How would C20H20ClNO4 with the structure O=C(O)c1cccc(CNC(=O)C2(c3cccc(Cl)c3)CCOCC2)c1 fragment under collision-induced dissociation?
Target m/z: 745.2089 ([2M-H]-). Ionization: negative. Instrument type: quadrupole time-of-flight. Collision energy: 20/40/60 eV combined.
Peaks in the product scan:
176.0350 8 C9H6NO3-
195.0581 6 C11H12ClO-
372.1007 100 C20H19ClNO4-
745.2066 5
Collision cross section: 267.0
